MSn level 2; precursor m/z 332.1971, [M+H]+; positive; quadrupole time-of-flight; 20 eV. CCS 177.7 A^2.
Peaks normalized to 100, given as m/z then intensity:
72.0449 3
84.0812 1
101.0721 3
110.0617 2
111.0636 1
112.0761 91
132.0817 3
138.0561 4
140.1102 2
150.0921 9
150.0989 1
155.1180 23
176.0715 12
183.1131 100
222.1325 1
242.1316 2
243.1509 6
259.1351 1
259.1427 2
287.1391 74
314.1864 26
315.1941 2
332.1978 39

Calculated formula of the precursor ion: C18H26N3O3+. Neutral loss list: H2O (water) to 314.1864; C2H7N (dimethylamine or ethylamine) to 287.1391. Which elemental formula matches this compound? C18H25N3O3. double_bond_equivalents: 8. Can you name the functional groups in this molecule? amide, phenol, urea, benzene ring, piperidine. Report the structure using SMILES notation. N(C)(C)C(=O)N1CCC(C(=O)N2CCCc3cccc(O)c32)CC1.
